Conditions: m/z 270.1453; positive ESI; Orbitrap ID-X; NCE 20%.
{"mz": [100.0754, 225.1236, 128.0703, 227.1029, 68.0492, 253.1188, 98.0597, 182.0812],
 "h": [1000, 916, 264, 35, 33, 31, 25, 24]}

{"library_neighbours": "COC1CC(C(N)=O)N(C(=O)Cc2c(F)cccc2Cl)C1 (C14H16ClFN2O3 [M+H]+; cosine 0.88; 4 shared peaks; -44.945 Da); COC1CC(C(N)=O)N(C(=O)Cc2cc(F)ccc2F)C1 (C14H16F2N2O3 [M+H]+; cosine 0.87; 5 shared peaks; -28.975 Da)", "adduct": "[M+H]+", "candidate_formulas": "C12H19N3O4 (+1.7 ppm), C10H21F2N3OS (+2.5 ppm), C13H15N7 (-3.2 ppm); 8 CHNOPSFCl formulas within 5 ppm", "formula": "C12H19N3O4", "fragments": "227.1029 C10H15N2O4+; 225.1236 C11H17N2O3+; 128.0703 C6H10NO2+; 100.0754 C5H10NO+; 68.0492 C4H6N+", "rdbe": "5", "smiles": "COC1CC(C(N)=O)N(C(=O)C2CC(=O)N(C)C2)C1"}
